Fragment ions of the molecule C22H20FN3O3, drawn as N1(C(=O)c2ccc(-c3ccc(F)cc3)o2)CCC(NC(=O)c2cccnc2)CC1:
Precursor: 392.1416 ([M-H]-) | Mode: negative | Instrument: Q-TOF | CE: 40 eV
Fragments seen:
78.036 (62), 161.040 (16), 175.088 (16), 187.020 (43), 204.114 (30), 257.073 (19), 313.100 (100), 392.140 (15)
CCS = 205.9
